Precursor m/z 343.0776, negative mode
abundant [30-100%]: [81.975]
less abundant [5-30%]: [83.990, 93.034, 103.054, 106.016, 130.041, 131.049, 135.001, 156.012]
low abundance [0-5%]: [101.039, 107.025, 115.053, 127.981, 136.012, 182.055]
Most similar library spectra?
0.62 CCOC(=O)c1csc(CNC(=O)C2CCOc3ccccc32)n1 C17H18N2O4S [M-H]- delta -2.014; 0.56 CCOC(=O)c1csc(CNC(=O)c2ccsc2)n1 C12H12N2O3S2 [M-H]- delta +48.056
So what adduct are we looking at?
[M-H]-
Q: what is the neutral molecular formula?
C17H16N2O4S
Fragment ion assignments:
156.012 C6H6NO2S-; 135.001 C6H3N2S-; 131.049 C9H7O-; 130.041 C9H6O-; 103.054 C8H7-; 93.034 C6H5O-; 83.990 C3H2NS-; 81.975 C3NS-
Identify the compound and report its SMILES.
CCOC(=O)c1csc(CNC(=O)C2=Cc3ccccc3OC2)n1
Proposed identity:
ethyl 2-{[(2H-chromen-3-yl)formamido]methyl}-1,3-thiazole-4-carboxylate
Which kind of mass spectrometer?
Bruker timsTOF Pro 2
Which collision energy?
60 eV
CCS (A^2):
200.3
